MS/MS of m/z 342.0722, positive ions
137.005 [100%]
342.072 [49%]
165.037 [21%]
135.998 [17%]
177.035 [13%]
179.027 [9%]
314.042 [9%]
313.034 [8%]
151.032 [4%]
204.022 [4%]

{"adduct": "[M+H]+", "formula": "C17H15N3OS2", "fragments": "314.042 C15H12N3OS2+, 313.034 C15H11N3OS2+, 204.022 C9H6N3OS+, 177.035 C8H7N3S+, 165.037 C9H9OS+, 137.005 C7H5OS+, 135.998 C7H4OS+", "groups": "amide; thioether; benzene ring; pyridine; thiazole", "smiles": "CCSc1ccc(C(=O)Nc2nc(-c3cccnc3)cs2)cc1", "instrument": "Orbitrap ID-X", "collision_energy": "NCE 45%"}
